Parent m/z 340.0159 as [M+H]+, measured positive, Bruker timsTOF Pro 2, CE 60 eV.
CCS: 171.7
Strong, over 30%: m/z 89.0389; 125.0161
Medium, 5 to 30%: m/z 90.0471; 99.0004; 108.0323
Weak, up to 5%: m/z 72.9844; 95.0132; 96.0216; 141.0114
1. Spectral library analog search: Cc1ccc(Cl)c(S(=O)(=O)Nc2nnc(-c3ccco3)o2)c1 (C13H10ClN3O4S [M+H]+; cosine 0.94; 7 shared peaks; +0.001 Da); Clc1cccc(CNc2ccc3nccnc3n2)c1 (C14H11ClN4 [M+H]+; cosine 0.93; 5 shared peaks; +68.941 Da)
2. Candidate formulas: C13H10ClN3O4S (+1.7 ppm), C11H9N5O4S2 (-2.9 ppm), C17H10NO3PS (-9.7 ppm); 108 CHNOPSFCl formulas within 10 ppm
3. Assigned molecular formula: C13H10ClN3O4S
4. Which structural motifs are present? sulfonamide, benzene ring, furan, aryl chloride
5. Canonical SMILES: O=S(=O)(Nc1nnc(-c2ccco2)o1)c1cccc(Cl)c1C
